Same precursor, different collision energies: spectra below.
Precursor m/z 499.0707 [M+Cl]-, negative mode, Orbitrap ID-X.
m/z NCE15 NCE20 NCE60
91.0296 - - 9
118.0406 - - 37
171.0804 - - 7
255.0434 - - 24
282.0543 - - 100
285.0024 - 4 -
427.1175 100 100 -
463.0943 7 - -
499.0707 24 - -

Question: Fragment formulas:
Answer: 427.1175 C22H16ClN8-; 255.0434 C13H8ClN4-; 118.0406 C6H4N3-
Question: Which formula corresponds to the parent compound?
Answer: C22H18Cl2N8
Question: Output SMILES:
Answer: Cc1cnc(-c2cnc(NCCNc3ccc(C#N)cn3)nc2-c2ccc(Cl)cc2Cl)[nH]1
